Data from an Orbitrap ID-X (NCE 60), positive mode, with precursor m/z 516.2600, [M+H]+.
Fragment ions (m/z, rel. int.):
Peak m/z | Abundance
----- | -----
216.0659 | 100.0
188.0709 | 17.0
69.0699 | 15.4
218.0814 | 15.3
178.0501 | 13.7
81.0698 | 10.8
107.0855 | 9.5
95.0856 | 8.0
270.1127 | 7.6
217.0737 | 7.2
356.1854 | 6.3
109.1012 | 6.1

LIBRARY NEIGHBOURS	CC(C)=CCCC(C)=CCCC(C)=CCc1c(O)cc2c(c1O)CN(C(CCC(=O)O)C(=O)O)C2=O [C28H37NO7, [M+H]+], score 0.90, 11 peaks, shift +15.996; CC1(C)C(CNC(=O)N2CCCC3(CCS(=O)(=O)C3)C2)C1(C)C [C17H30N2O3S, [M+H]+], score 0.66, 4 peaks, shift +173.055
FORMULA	C28H37NO8
PRECURSOR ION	C28H38NO8+
DIAGNOSTIC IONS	69.0699 = prenyl cation
RDBE	11
CLASS	Carboxylic acids and derivatives / Amino acids, peptides, and analogues
SMILES	CC(C)=CCCC(C)=CCCC1(C)Oc2c(c(O)cc3c2CN(C(CCC(=O)O)C(=O)O)C3=O)CC1O
